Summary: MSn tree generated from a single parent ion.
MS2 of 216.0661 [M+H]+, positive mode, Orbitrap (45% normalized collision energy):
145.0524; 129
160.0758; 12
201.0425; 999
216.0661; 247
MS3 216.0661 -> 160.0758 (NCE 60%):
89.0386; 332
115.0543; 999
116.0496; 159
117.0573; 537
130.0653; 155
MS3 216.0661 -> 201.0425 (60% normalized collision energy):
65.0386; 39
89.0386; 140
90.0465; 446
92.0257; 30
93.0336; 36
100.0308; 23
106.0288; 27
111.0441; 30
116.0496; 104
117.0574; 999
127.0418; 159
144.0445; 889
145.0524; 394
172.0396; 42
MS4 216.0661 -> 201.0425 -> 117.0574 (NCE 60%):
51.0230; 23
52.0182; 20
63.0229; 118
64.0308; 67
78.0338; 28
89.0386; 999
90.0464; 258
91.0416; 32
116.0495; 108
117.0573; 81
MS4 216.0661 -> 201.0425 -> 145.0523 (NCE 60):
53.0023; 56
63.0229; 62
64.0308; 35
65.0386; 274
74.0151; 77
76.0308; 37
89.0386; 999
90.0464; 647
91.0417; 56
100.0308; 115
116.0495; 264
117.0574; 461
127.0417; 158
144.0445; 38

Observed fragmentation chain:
C12H10NO3+ -(C2O2)-> C10H10NO+
C12H10NO3+ -(CH3)-> C11H7NO3+ -(C2O2)-> C9H7NO+
1. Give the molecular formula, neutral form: C12H9NO3
2. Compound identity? Robustine
3. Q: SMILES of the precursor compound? COc1c2ccoc2nc2c(O)cccc12
